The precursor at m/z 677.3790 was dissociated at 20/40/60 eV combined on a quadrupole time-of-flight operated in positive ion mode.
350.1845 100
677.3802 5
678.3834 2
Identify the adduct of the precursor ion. [2M+Na]+
Determine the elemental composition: C19H25N3O2
Note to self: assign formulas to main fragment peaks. 350.1845 C19H25N3NaO2+
